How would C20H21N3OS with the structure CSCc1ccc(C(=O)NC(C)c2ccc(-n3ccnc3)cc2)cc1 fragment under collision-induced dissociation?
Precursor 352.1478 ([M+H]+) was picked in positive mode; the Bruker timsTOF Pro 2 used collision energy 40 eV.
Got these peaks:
mz|height|Annotation
305.1529|1.00|C19H19N3O+
186.1031|0.20|C11H12N3+
172.0904|0.12|
171.0924|0.08|C11H11N2+
352.1485|0.06|C20H22N3OS+
304.1441|0.05|C19H18N3O+
91.0550|0.04|C7H7+
119.0495|0.03|C8H7O+
